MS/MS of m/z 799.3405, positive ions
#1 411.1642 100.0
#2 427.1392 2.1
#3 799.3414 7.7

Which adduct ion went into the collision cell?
[2M+Na]+
What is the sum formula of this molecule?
C19H24N4O5
Product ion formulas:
411.1642 C19H24N4NaO5+
Which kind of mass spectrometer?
Bruker timsTOF Pro 2
Which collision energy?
20 eV
Collision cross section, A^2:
275.7
